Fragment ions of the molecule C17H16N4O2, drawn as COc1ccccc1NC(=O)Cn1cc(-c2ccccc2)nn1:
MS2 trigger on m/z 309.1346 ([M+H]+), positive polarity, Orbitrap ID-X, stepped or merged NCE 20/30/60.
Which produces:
91.054 14 C7H7+
93.057 6 C6H7N+
104.049 11 C7H6N+
108.044 15 C6H6NO+
109.064 6 C7H9O+
120.044 13 C7H6NO+
121.052 38
121.065 10
123.068 11 C7H9NO+
124.076 10 C7H10NO+
130.065 6
132.044 15 C8H6NO+
133.052 9
134.060 7 C8H8NO+
136.076 42 C8H10NO+
158.071 7 C9H8N3+
164.071 25 C9H10NO2+
165.078 13 C9H11NO2+
224.107 12
309.134 100 C17H17N4O2+
